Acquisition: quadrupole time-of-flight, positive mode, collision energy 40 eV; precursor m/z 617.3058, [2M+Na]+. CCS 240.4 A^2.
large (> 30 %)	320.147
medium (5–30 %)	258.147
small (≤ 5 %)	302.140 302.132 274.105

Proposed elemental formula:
C15H23NO5
Give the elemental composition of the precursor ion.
C30H46N2NaO10+
Can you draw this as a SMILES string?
O=C(OC1CCC1)N1CCCC(O)(C2(C(=O)O)CCC2)C1
